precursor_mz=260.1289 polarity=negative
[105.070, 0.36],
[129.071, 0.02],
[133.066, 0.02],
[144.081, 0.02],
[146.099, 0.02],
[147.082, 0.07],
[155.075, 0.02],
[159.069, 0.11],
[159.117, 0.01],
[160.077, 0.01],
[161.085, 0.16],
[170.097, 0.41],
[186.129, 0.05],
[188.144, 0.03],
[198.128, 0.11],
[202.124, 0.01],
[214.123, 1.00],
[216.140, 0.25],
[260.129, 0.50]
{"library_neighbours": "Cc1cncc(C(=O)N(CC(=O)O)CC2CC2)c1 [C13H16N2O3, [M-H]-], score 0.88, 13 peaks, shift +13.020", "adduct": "[M-H]-", "candidate_formulas": "C13H21F2NS (-0.4 ppm), C15H19NO3 (-1.2 ppm), C10H20ClN5O (+2.1 ppm), C8H16FN7O2 (+4.7 ppm), C11H15N7O (+9.1 ppm); 10 CHNOPSFCl formulas within 10 ppm", "formula": "C15H19NO3", "smiles": "CCc1ccc(C(=O)N(CC(=O)O)CC2CC2)cc1", "instrument": "Bruker timsTOF Pro 2", "collision_energy": "stepped 20/40/60 eV", "ccs": "179.5"}
